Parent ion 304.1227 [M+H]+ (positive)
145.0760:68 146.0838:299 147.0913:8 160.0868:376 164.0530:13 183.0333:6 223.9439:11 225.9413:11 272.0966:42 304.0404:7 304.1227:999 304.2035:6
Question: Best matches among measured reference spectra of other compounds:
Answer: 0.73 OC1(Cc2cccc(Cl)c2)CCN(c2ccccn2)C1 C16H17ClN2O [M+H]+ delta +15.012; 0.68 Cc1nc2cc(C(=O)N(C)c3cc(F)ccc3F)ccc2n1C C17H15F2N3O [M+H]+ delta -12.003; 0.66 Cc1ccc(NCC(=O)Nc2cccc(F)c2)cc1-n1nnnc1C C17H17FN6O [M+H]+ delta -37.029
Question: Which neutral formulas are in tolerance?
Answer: C14H17N5OS (+0.1 ppm), C14H23ClNO2P (-0.2 ppm), C13H19ClFN3O2 (+1.5 ppm), C11H18FN5O2S (-3.6 ppm); 18 CHNOPSFCl formulas within 5 ppm
Question: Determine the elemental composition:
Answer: C14H17N5OS
Question: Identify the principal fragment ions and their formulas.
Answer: 272.0966 C13H14N5S+
Question: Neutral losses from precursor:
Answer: CH4O (methanol) to 272.0966
Question: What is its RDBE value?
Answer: 9
Question: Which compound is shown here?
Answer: 4-[3-(2-methoxyethyl)-[1,2,4]triazolo[3,4-b][1,3,4]thiadiazol-6-yl]-N,N-dimethylaniline
Question: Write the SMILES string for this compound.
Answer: COCCc1nnc2sc(-c3ccc(N(C)C)cc3)nn12
Question: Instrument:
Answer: Orbitrap ID-X
Question: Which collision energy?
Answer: NCE 20
